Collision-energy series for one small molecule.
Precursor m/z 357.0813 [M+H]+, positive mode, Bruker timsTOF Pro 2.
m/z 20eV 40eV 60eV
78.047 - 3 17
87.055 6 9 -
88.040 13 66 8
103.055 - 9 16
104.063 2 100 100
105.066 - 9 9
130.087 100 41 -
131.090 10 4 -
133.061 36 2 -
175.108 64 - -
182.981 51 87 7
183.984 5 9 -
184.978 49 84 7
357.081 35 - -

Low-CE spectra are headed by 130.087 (C6H12NO2+); high-CE spectra are headed by 104.063 (C8H8+).
Question: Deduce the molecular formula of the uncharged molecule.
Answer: C15H21BrN2O3
Question: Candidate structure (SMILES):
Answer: CC(NC(=O)CN(CC(=O)O)C(C)C)c1ccc(Br)cc1
